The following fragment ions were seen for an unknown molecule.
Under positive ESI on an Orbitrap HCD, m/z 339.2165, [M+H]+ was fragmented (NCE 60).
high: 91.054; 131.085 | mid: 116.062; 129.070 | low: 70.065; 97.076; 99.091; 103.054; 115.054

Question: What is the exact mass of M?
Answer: 338.2107
Question: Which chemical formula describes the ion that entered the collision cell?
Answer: C20H27N4O+
Question: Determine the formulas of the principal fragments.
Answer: 131.085 C10H11+, 129.070 C10H9+, 116.062 C9H8+, 91.054 C7H7+
Question: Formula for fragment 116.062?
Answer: C9H8+
Question: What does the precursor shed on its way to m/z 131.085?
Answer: C10H16N4O
Question: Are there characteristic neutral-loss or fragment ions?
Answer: 91.054 = benzyl/tropylium
Question: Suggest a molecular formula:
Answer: C20H26N4O
Question: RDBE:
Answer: 10
Question: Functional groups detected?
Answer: tertiary amine; benzene ring; piperazine
Question: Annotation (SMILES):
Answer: C1CC1c1noc(C2CN(CC(C)=Cc3ccccc3)CCN2C)n1
